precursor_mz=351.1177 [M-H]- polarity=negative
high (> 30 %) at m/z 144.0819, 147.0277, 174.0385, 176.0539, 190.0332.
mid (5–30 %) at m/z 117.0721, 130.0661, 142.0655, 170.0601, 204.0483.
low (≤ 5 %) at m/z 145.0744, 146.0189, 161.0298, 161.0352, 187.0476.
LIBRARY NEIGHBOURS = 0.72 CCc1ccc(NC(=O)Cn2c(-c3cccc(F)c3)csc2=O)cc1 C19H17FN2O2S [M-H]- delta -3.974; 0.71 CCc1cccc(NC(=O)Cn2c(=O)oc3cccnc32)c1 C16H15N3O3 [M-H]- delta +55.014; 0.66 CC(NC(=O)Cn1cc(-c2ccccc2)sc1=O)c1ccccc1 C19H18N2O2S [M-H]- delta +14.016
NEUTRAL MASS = 352.1245
FORMULA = C20H20N2O2S
SMILES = N(C(=O)Cn1c(-c2ccc(C)cc2)csc1=O)c1ccc(C)cc1C
INSTRUMENT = Bruker timsTOF Pro 2
COLLISION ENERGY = 40 eV
CCS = 191.0
